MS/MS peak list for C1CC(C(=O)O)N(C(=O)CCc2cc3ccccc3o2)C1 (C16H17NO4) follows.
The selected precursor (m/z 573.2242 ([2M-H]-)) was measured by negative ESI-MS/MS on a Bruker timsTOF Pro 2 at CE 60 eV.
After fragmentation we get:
[286.109   15 = C16H16NO4-, 268.099   3 = C16H14NO3-, 242.117   50 = C15H16NO2-, 114.056   100 = C5H8NO2-]
